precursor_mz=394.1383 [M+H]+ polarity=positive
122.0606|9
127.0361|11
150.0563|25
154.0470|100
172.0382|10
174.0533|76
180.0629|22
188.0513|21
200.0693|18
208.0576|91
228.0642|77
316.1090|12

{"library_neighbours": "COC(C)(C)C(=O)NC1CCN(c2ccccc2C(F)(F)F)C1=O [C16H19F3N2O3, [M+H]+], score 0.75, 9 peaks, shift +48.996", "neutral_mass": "393.1300", "candidate_formulas": "C18H23ClF3NO3 (-2.1 ppm), C19H18F3N3O3 (+2.5 ppm), C27H20ClN (+6.6 ppm), C10H26ClFN7O2PS (+8.0 ppm); 140 CHNOPSFCl formulas within 10 ppm", "formula": "C19H18F3N3O3", "fragments": "228.0642 C11H9F3NO+; 200.0693 C10H9F3N+; 174.0533 C8H7F3N+; 172.0382 C10H6NO2+; 122.0606 C7H8NO+", "name": "N-{2-oxo-1-[2-(trifluoromethyl)phenyl]pyrrolidin-3-yl}-4,5,6,7-tetrahydro-2,1-benzoxazole-3-carboxamide", "smiles": "O=C(NC1CCN(c2ccccc2C(F)(F)F)C1=O)c1onc2c1CCCC2", "instrument": "Bruker timsTOF Pro 2", "collision_energy": "40 eV", "ccs": "189.4"}
